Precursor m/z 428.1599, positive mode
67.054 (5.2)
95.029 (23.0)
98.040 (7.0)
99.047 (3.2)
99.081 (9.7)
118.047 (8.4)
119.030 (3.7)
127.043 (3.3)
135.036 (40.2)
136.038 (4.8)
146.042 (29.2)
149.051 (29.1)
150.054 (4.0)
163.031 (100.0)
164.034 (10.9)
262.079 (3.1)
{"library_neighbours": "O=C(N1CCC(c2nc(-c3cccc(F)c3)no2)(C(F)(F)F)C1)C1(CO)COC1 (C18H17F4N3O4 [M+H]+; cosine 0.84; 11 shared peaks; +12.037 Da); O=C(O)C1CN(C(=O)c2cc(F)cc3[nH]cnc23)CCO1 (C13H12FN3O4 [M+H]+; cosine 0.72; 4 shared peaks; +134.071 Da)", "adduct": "[M+H]+", "formula": "C20H21F4N3O3", "fragments": "149.051 C8H6FN2+, 146.042 C6H6F2NO+, 135.036 C7H4FN2+, 99.081 C6H11O+, 95.029 C6H4F+", "rdbe": "10", "smiles": "COCC1(CC(=O)N2CCC(c3nc(-c4ccc(F)cc4)no3)(C(F)(F)F)C2)CC1", "instrument": "Bruker timsTOF Pro 2", "collision_energy": "60 eV", "ccs": "197.1"}
